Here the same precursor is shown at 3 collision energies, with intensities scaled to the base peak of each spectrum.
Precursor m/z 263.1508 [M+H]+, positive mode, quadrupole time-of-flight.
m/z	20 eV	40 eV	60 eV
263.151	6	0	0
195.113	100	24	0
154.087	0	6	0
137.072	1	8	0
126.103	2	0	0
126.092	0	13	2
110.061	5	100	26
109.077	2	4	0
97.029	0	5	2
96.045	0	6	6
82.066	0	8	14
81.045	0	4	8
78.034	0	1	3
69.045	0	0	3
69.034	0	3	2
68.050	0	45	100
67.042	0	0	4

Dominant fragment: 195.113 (C10H15N2O2+) at low energy, 68.050 (C4H6N+) at high energy.
Formula	C13H18N4O2
Smiles	Cc1noc(C)c1CC(=O)NC(C)Cn1cccn1
Name	2-(3,5-dimethyl-1,2-oxazol-4-yl)-N-[1-(1H-pyrazol-1-yl)propan-2-yl]acetamide
